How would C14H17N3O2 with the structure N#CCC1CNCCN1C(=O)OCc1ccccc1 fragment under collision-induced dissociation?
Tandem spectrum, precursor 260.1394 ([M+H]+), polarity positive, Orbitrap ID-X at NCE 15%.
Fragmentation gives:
85.075 (6), 91.054 (100), 132.080 (4, C9H10N+), 216.150 (7, C13H18N3+), 260.140 (20, C14H18N3O2+)
